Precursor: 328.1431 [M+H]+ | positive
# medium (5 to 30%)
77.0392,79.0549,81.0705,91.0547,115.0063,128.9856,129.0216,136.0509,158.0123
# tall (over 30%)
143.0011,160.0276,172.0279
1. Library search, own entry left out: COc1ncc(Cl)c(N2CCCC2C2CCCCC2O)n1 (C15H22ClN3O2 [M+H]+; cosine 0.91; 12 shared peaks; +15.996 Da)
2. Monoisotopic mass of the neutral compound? 327.1350
3. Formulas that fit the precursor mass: C15H22ClN3O3 (+2.6 ppm), C14H22N3O4P (+3.2 ppm), C8H18F5N5O3 (+8.7 ppm); 42 CHNOPSFCl formulas within 10 ppm
4. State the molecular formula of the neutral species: C15H22ClN3O3
5. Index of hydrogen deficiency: 6
6. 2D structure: c1(OC)ncc(Cl)c(N2CCCC2C2COCCC2(C)O)n1
7. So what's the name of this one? 3-[1-(5-chloro-2-methoxypyrimidin-4-yl)pyrrolidin-2-yl]-4-methyloxan-4-ol
8. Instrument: Bruker timsTOF Pro 2
9. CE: 60 eV
10. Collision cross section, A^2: 169.9
